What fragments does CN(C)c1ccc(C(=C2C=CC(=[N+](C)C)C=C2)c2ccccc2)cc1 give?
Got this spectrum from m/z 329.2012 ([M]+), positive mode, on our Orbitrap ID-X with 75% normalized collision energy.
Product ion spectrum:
165.070|0.37(C13H9+) 192.081|0.20(C14H10N+) 193.089|0.16(C14H11N+) 194.097|0.07(C14H12N+) 207.105|0.07(C15H13N+)
208.113|0.96(C15H14N+) 235.124|0.22(C16H15N2+) 241.102|0.24(C19H13+) 270.128|0.08(C20H16N+) 284.144|0.18(C21H18N+)
285.152|0.11(C21H19N+) 313.171|1.00(C22H21N2+)
